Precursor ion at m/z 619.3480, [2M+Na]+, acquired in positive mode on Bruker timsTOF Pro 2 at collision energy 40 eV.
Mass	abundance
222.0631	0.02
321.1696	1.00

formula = C17H22N4O
smiles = CCC1CCN(C(=O)NCc2ccc(-n3cccn3)cc2)C1
